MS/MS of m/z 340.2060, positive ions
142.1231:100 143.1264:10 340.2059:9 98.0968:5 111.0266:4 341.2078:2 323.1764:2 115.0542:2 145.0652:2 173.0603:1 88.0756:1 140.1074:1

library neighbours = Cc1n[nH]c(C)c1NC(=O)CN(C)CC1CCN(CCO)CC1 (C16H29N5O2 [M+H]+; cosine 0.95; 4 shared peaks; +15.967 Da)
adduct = [M+H]+
formula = C17H29N3O2S
rdbe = 5
smiles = CC(NC(=O)CN(C)CC1CCN(CCO)CC1)c1cccs1
instrument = Bruker timsTOF Pro 2
collision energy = 20/40/60 eV combined
ccs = 177.8
